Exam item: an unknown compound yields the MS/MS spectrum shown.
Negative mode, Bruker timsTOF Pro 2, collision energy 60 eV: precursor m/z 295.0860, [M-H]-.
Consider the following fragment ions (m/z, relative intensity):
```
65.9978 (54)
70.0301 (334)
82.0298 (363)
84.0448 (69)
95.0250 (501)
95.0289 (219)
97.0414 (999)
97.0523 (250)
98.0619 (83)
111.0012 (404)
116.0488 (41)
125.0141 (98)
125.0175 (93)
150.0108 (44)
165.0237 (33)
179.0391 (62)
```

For [M-H]- the neutral molecule weighs 295.0860 + 1.0073 = 296.0933.
Accurate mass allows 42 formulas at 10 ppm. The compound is C14H17ClN2O3 (+1.7 ppm, 7 rings plus double bonds).
The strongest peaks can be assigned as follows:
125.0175 C7H6Cl-, loss of C7H10N2O3
111.0012 C6H4Cl-, loss of C8H12N2O3
97.0523 C5H7NO-, loss of C9H9ClNO2
97.0414 C4H5N2O-, loss of C10H11ClO2
95.0250 C4H3N2O-, loss of C10H13ClO2
82.0298 C4H4NO-, loss of C10H12ClNO2
70.0301 C3H4NO-, loss of C11H12ClNO2
Product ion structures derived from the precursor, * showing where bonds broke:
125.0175 *Cc1ccc(Cl)cc1
111.0012 *c1ccc(Cl)cc1
97.0414 *N1CCN(*)C(=O)C1
95.0250 *N1CCN(*)C(=O)C1
Candidate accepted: O=C(O)CCN1CCN(Cc2ccc(Cl)cc2)C(=O)C1, C14H17ClN2O3.
